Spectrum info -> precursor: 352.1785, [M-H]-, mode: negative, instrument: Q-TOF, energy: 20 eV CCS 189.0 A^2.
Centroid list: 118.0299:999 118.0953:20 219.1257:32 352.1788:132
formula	C19H23N5O2
precursor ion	C19H22N5O2-
fragments	219.1257 C11H15N4O-; 118.0299 C7H4NO-
smiles	CC(C)c1nc(C2CCCCN2C(=O)COc2ccccc2C#N)n[nH]1
